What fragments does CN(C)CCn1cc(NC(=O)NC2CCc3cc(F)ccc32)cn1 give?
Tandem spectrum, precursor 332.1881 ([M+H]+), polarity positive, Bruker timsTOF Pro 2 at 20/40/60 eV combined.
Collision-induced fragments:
strong (>30%): 332.189 [C17H23FN5O+] 135.061 [C9H8F+] 72.081 [C4H10N+]
medium (5-30%): 198.135 [C8H16N5O+] 181.109 [C8H13N4O+] 133.045 [C9H6F+] 115.055 [C9H7+] 109.045 [C7H6F+]
weak (<5%): 70.066 [C4H8N+]
